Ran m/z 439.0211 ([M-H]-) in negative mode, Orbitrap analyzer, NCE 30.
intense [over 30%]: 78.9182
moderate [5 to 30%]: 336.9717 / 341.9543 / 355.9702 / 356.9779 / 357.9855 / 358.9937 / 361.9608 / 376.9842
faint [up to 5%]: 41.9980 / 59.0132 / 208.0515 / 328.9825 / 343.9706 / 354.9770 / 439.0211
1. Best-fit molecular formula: C17H15BrF2N4O3
2. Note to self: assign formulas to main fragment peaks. 376.9842 C15H8BrF2N4O-, 358.9937 C15H9BrFN4O-, 356.9779 C15H7BrFN4O-, 336.9717 C15H6BrN4O-
3. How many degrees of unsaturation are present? 11
4. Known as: Binimetinib
5. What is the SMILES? Cn1cnc2c(F)c(Nc3ccc(Br)cc3F)c(C(=O)NOCCO)cc21
